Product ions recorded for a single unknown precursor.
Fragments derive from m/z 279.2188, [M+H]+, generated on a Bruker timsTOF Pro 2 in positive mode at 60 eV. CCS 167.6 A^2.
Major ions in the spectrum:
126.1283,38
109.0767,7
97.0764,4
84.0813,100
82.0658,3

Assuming [M+H]+, subtracting the adduct gives 279.2188 - 1.0073 = 278.2115 Da for the neutral.
Formula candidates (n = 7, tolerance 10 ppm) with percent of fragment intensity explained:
C12H27FN4O2 -1.0 ppm, 96%
C13H31N2O2P -2.8 ppm, 91%
C15H26N4O +3.1 ppm, 100%
C8H23FN10 +8.6 ppm, 95%
C12H30N4OS -9.0 ppm, 91%
Preferred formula C15H26N4O -- +3.1 ppm, RDBE 5, strongest fragment support.
Working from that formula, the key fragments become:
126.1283 C8H16N+, loss of C7H11N3O
109.0767 C6H9N2+, loss of C9H18N2O
97.0764 C5H9N2+, loss of C10H18N2O
84.0813 C5H10N+, loss of C10H17N3O; tetrahydropyridinium (piperidine type)
Putative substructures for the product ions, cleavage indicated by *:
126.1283 *C1CCCCN1C(C)C
109.0767 *CCc1nccn1C
97.0764 *Cc1nccn1C
Output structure CC(C)N1CCCCC1C(=O)NCCc1nccn1C, formula C15H26N4O.
